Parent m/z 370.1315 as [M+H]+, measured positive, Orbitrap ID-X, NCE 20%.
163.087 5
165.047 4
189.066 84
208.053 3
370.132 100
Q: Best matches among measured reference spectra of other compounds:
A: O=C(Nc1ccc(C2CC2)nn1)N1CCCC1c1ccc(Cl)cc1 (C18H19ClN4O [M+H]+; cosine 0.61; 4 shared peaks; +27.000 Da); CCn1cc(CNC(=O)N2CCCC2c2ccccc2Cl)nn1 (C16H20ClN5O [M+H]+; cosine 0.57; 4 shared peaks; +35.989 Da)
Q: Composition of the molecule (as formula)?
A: C20H20ClN3O2
Q: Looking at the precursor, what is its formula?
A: C20H21ClN3O2+
Q: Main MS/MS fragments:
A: 189.066 C10H9N2O2+; 165.047 C10H10Cl+; 163.087 C9H11N2O+
Q: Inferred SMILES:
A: O=C1NCCN1c1ccc(C(=O)N2CCCC2c2cccc(Cl)c2)cc1
